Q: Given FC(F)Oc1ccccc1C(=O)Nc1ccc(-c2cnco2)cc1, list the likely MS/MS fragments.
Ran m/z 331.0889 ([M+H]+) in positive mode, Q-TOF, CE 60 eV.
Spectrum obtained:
171.025 13 C8H5F2O2+ | 123.036 8 | 123.024 61 C7H4FO+ | 121.029 16 C7H5O2+ | 116.050 8 C8H6N+ | 95.030 100 C6H4F+ | 93.034 4 C6H5O+ | 89.039 4 | 75.023 16 C6H3+ | 74.015 7 C6H2+
